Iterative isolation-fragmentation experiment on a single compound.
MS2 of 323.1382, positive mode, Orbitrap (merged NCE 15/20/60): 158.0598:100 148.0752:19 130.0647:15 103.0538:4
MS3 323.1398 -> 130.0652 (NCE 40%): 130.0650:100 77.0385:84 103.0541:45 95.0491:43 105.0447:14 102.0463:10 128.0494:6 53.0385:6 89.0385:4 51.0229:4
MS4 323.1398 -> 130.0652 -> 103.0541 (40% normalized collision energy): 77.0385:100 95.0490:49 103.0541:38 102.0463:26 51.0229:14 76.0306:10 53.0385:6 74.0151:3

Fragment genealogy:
C19H19N2O3+ -(C10H11NO3)-> C9H8N+ -(CHN)-> C8H7+
What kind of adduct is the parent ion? [M+H]+
What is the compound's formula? C19H18N2O3
What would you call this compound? EiM08-36796
Inferred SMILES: Cn1ccc2cc(C(=O)NC(Cc3ccccc3)C(=O)O)ccc21
